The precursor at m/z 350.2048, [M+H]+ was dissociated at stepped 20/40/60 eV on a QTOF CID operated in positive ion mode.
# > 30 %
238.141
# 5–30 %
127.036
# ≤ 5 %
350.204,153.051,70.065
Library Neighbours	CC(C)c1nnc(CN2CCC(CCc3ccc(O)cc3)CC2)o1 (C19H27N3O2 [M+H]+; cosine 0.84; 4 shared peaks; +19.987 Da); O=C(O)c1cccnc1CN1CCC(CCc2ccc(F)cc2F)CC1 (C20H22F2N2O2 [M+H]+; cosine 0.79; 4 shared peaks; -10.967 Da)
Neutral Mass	349.1966
Formula	C19H25F2N3O
Fragments	238.141 C14H18F2N+; 127.036 C7H5F2+; 70.065 C4H8N+
Smiles	CC(C)c1nnc(CN2CCC(CCc3ccc(F)cc3F)CC2)o1
